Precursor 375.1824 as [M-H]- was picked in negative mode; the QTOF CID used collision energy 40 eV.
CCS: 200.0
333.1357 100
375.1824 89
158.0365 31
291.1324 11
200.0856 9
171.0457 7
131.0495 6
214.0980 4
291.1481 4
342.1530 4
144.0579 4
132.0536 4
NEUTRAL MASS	376.1899
FORMULA	C22H24N4O2
PRECURSOR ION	C22H23N4O2-
FRAGMENTS	333.1357 C19H17N4O2-, 171.0457 C11H7O2-, 158.0365 C8H4N3O-, 144.0579 C8H6N3-, 131.0495 C9H7O-
NEUTRAL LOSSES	C3H6 (propene) to 333.1357
GROUPS	amide, lactam, benzene ring, imidazole
SMILES	c12ccccc1n(CCC)c(NC(=O)c1cccc(CN3CCCC3=O)c1)n2
